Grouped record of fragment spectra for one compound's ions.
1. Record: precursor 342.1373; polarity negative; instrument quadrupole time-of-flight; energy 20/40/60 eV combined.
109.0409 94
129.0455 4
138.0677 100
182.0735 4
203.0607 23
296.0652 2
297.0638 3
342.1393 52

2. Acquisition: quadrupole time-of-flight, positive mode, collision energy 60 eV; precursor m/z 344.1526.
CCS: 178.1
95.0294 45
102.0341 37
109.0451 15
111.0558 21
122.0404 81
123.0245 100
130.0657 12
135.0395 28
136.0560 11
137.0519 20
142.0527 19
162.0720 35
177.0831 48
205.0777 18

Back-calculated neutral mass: 343.1446 from 342.1373 as [M-H]-; 343.1453 from 344.1526 as [M+H]+.
{"formula": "C17H18FN5O2", "fragments": "from the [M+H]+ precursor, 205.0777 C11H10FN2O+; 177.0831 C10H10FN2+; 137.0519 C7H6FN2+; 111.0558 C5H7N2O+; 95.0294 C6H4F+", "smiles": "CC1(c2nnc(-c3ccccc3F)o2)CN(C(=O)NCCCC#N)C1"}
